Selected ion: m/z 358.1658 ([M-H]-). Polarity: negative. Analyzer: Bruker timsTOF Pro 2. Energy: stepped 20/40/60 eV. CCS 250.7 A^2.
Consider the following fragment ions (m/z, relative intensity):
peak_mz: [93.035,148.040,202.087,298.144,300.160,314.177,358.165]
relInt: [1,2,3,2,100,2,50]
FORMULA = C20H25NO5
GROUPS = carboxylic acid; amide; benzene ring; pyrrolidine
SMILES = O=C(O)COc1cccc(C(=O)N2CC3(CCOCC3)C3CCCC32)c1
